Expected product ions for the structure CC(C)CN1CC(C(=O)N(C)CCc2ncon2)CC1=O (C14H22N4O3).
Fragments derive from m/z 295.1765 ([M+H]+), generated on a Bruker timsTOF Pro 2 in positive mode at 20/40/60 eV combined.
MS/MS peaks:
30-100%: 295.1775,210.0883,86.0974. 5-30%: 252.1715,182.0934,128.0825,84.0453. 0-5%: 140.1076.
Ion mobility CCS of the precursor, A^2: 164.6
